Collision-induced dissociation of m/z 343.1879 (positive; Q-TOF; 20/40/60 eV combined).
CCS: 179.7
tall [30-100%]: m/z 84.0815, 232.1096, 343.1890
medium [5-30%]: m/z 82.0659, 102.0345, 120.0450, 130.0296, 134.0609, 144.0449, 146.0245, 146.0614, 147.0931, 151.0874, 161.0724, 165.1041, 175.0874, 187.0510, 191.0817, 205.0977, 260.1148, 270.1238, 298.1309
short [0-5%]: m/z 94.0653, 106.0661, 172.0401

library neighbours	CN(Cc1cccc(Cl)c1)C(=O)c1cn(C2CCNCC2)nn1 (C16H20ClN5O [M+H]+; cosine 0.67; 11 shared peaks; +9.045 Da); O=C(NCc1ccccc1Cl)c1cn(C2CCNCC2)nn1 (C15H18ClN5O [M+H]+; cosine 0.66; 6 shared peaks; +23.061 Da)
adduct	[M+H]+
formula	C17H22N6O2
fragments	298.1309 C15H16N5O2+; 161.0724 C9H9N2O+; 130.0296 C8H4NO+; 120.0450 C7H6NO+; 84.0815 C5H10N+
neutral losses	C2H7N (dimethylamine or ethylamine) to 298.1309
diagnostic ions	84.0815 = tetrahydropyridinium (piperidine type)
groups	amide; secondary amine; benzene ring; piperidine
smiles	CCNC(=O)c1ccc(NC(=O)c2cn(C3CCNCC3)nn2)cc1
